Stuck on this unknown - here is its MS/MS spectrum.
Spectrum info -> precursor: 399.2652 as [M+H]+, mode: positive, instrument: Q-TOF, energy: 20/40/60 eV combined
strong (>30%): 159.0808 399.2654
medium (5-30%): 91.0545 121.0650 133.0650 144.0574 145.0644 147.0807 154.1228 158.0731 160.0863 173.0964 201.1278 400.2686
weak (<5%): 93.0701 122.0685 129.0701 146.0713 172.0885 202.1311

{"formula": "C24H34N2O3", "smiles": "COc1ccc(C2(C(=O)NC3CCN(C4CCOC4)CC3)CC3(CCC3)C2)cc1"}
